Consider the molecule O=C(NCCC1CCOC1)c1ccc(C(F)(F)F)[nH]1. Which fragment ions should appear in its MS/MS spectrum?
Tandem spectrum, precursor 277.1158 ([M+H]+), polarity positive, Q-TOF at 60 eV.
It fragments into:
Small, below 5%: [77.0393, 79.0550, 81.0703 [C6H9+], 94.0092 [C5HFN+], 99.0809 [C6H11O+], 116.1073 [C6H14NO+]]
Medium, 5-30%: [98.0971 [C6H12N+], 162.0168 [C6H3F3NO+]]
Large, above 30% of base peak: [114.0153 [C5H2F2N+], 142.0109]
CCS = 158.4
